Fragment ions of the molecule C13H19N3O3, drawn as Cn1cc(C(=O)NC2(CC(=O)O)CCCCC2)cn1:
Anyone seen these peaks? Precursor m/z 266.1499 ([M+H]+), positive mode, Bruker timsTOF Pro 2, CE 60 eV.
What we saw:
Large (above 30% of base peak) | 109.040 [C5H5N2O+]
Medium (5-30%) | 79.054 [C6H7+], 81.070 [C6H9+], 82.029 [C4H4NO+], 83.060 [C4H7N2+]
Small (below 5%) | 77.038 [C6H5+], 81.045 [C4H5N2+], 95.087 [C7H11+], 98.096 [C6H12N+]
CCS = 158.8
